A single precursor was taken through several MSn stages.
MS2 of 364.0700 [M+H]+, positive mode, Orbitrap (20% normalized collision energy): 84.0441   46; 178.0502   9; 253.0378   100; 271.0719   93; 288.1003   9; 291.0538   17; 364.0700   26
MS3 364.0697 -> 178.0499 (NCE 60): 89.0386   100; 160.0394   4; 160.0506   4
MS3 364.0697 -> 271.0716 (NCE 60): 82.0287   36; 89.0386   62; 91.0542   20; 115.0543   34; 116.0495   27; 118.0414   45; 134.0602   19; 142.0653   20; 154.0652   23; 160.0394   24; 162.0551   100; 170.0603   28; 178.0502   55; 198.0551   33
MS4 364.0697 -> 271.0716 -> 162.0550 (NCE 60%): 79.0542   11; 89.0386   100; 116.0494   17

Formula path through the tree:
C16H15ClN3O5+ -(C2H4ClNO)-> C14H11N2O4+ -(C5H3NO2)-> C9H8NO2+
{"formula": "C16H14ClN3O5", "name": "TNF-alpha-IN-1", "smiles": "O=C(CCl)NCc1cccc2c1C(=O)N(C1CCC(=O)NC1=O)C2=O"}
